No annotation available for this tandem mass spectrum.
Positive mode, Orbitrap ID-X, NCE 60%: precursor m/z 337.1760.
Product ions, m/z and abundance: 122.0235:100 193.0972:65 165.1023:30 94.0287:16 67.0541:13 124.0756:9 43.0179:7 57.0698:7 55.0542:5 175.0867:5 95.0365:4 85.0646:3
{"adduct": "[M+H]+", "neutral_mass": "336.1685", "formula": "C17H24N2O5", "groups": "ester, amide, methoxy, pyridine", "smiles": "COC(=O)C(NC(=O)c1ccnc(OC2CCOCC2)c1)C(C)C"}
